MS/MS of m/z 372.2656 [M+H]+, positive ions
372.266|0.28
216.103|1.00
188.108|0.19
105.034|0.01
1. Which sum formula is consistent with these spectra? C22H33N3O2
2. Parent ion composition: C22H34N3O2+
3. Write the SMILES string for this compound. CN(C)CCC1CCN(C(=O)C2CCCCN2C(=O)c2ccccc2)CC1
4. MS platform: Bruker timsTOF Pro 2
5. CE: 20 eV
6. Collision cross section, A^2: 186.2
